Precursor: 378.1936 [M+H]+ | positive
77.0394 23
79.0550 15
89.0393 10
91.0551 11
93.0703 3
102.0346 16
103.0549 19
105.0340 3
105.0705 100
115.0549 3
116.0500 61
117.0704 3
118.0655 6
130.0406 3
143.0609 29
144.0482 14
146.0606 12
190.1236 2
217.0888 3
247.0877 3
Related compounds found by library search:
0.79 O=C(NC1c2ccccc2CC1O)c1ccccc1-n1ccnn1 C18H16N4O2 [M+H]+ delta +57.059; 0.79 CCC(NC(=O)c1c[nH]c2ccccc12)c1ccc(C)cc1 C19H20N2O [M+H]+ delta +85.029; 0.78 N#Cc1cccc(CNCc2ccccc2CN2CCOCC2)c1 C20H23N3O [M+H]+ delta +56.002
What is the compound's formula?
C21H23N5O2
Any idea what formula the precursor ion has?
C21H24N5O2+
Which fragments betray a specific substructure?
91.0551 = benzyl/tropylium; 77.0394 = phenyl
Best-matching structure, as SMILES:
O=C(NCc1ccccc1CN1CCOCC1)c1ccccc1-n1ccnn1
MS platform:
Bruker timsTOF Pro 2
CE:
60 eV
CCS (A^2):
179.8
